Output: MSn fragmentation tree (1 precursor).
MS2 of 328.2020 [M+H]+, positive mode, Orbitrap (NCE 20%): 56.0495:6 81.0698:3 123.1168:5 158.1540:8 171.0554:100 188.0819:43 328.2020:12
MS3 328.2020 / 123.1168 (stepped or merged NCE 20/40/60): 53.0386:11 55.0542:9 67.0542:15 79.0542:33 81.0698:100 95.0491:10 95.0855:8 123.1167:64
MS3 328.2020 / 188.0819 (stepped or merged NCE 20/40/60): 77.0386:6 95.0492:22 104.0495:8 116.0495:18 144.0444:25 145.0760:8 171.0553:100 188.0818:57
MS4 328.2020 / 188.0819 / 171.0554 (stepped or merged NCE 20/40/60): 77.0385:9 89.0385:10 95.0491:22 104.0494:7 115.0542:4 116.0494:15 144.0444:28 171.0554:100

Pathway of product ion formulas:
C19H26N3O2+, minus C10H11N3O2 gives C9H15+
C19H26N3O2+, minus C9H16O gives C10H10N3O+, minus H3N gives C10H7N2O+
{"formula": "C19H25N3O2", "smiles": "CC(C)CC1CC(NC(=O)c2cn[nH]c2-c2ccccc2)CCO1"}
